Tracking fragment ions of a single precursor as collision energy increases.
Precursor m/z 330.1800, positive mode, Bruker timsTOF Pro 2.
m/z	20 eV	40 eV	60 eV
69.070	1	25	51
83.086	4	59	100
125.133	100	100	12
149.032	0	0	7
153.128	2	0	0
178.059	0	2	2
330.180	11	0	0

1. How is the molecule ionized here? [M+H-NH3]+
2. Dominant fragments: 83.086 C6H11+; 69.070 C5H9+
3. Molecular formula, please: C18H26N4O3
4. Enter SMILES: C1OCCN2CCN(C(=O)Nc3ccc(OC4CCCC4)nc3)CC12
